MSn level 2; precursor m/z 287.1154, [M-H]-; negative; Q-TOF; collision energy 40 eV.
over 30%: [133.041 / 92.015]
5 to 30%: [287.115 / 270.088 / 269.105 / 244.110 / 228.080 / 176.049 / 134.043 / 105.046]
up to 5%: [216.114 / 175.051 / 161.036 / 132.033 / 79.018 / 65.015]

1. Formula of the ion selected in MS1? C14H15N4O3-
2. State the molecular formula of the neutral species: C14H16N4O3
3. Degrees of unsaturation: 9
4. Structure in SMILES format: NC(=O)C1CCN(C(=O)c2cc(-c3ccco3)[nH]n2)CC1
